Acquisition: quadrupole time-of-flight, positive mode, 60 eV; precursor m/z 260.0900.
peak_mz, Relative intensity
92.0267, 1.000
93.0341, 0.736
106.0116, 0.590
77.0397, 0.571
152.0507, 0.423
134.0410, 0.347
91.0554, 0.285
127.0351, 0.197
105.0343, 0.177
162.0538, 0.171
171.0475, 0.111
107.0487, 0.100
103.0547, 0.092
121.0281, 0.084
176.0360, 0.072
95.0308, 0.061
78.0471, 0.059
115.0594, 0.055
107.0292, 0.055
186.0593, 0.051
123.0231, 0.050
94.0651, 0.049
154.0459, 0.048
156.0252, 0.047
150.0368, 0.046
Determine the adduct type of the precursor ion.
[M+H]+
MONOISOTOPIC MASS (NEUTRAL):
259.0820
Formula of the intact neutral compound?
C12H12F3NO2
Fragment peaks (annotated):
162.0538 C9H8NO2+, 154.0459 C8H6F2N+, 121.0281 C7H5O2+, 107.0487 C7H7O+, 106.0116 C3H2F2NO+, 103.0547 C8H7+, 94.0651 C6H8N+
Structure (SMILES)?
FC(F)(F)CNC(=O)c1ccc(OCC=C)cc1
